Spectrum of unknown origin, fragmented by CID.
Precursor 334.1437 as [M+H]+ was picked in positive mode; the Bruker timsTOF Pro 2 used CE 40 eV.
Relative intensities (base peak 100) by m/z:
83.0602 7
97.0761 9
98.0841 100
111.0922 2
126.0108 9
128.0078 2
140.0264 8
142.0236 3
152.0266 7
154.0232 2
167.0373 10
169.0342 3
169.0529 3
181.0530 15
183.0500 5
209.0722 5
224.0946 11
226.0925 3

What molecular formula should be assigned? C16H20ClN5O. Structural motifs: tertiary amine; pyridine; piperazine; aryl chloride. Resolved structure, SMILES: Clc1ccc(CN2CCN(Cc3noc(C4CC4)n3)CC2)nc1.
